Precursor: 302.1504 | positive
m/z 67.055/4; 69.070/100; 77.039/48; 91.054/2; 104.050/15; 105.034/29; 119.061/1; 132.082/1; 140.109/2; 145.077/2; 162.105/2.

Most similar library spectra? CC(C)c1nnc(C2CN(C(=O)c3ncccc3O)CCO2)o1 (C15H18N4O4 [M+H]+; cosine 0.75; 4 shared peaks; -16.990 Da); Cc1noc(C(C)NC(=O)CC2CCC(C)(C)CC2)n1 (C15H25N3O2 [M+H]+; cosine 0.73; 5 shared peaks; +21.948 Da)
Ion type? [M+H]+
Which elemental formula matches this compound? C16H19N3O3
Note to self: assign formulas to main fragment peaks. 77.039 C6H5+, 69.070 C5H9+, 67.055 C5H7+
Can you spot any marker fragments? 77.039 = phenyl
Canonical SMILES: O=C(NCCOc1nnc(-c2ccccc2)o1)C1CCCC1
Instrument: Bruker timsTOF Pro 2
CE: 60 eV
CCS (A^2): 175.8
